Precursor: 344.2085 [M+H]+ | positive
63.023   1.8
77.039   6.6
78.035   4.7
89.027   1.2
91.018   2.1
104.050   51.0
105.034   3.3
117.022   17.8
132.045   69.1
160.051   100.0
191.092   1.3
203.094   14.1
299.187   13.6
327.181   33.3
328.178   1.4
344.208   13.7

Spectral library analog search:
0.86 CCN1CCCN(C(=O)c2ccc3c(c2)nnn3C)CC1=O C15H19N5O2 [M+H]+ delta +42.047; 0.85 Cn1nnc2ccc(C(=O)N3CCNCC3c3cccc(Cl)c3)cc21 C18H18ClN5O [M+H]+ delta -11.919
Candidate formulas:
C18H25N5O2 (+1.2 ppm), C18H33NOS2 (+2.5 ppm), C13H25F4N5O (+5.0 ppm), C17H29NO6 (+5.1 ppm); 28 CHNOPSFCl formulas within 10 ppm
Top-ranked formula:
C18H25N5O2
Structure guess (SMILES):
Cn1nnc2cc(C(=O)N(CCC3CCCCC3)CC(N)=O)ccc21
Instrument:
Bruker timsTOF Pro 2
Energy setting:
20/40/60 eV combined
CCS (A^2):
191.5
